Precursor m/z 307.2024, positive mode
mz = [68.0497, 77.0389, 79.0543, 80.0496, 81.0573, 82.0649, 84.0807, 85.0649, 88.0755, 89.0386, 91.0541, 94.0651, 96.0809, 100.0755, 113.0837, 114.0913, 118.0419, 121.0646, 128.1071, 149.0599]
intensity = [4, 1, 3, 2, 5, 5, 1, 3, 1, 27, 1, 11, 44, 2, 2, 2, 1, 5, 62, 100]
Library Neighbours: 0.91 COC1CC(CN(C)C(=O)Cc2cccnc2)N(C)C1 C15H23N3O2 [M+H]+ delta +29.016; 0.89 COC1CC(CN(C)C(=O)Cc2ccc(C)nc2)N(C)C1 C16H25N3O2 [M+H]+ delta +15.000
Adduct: [M+H]+
Candidate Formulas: C17H26N2O3 (+2.6 ppm), C16H31ClO3 (-3.4 ppm), C14H30N2O3S (-8.5 ppm), C12H24F2N6O (-9.3 ppm); 14 CHNOPSFCl formulas within 10 ppm
Formula: C17H26N2O3
Smiles: C(OC)c1ccc(C(=O)N(C)CC2CC(OC)CN2C)cc1
Instrument: Bruker timsTOF Pro 2
Collision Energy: 40 eV
Ccs: 175.7
